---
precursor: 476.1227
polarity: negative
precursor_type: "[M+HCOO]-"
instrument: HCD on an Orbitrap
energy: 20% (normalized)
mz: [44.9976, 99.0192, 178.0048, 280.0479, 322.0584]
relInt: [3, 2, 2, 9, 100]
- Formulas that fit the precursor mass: C21H22ClN3O5 (-0.7 ppm), C16H28Cl2F5NS (+1.2 ppm), C15H22F4N3O5P (+2.7 ppm), C14H27ClN3O8P (+4.8 ppm); 110 CHNOPSFCl formulas within 5 ppm
- Based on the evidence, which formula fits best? C21H22ClN3O5
- Annotated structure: O=C(CNC(=O)OCc1ccccc1)NCCN1Cc2cc(Cl)ccc2OCC1=O
